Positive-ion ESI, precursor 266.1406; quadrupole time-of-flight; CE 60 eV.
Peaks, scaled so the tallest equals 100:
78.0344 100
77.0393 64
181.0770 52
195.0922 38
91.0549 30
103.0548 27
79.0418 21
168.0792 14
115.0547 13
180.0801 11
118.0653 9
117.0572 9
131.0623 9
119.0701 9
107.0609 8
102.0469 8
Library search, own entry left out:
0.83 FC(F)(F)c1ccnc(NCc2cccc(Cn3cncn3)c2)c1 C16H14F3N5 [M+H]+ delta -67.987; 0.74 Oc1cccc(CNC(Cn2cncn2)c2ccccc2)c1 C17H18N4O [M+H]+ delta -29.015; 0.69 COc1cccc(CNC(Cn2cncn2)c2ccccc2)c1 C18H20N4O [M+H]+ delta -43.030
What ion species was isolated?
[M+H]+
Which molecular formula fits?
C15H15N5
Determine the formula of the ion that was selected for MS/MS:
C15H16N5+
What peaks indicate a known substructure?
91.0549 = benzyl/tropylium, 77.0393 = phenyl
Elucidated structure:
c1ccc(NCc2cccc(Cn3cncn3)c2)nc1
